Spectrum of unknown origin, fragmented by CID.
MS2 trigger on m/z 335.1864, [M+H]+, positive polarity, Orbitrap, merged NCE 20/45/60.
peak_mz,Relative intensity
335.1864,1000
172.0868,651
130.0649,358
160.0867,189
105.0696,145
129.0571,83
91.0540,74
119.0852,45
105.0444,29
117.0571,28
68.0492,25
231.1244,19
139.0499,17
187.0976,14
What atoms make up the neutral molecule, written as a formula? C20H22N4O
Translate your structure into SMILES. CCC(C(=O)NCc1cc(-c2ccccn2)nn1C)c1ccccc1
